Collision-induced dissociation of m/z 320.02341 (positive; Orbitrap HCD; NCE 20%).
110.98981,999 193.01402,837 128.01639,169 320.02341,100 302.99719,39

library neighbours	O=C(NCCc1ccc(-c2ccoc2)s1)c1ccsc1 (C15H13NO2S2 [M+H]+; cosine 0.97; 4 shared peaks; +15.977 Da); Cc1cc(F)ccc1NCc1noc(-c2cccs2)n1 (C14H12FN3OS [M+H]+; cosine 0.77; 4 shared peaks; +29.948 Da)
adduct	[M+H]+
neutral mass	319.0159
formula	C15H13NOS3
groups	amide, thiophene
smiles	O=C(NCCc1ccc(-c2cccs2)s1)c1cccs1
name	N-(2-{[2,2'-bithiophene]-5-yl}ethyl)thiophene-2-carboxamide
